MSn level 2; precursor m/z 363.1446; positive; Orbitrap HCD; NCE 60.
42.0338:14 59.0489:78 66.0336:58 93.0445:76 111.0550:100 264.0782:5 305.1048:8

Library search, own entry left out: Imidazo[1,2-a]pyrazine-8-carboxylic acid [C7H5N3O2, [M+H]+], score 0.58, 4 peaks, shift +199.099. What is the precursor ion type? [M]+. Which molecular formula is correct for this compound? C20H19N4O3+. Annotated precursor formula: C20H19N4O3+. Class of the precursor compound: Naphthalenes. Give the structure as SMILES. COCCn1c2c([n+](Cc3cnccn3)c1C)C(=O)c1ccccc1C2=O. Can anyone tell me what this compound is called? Sepantronium.
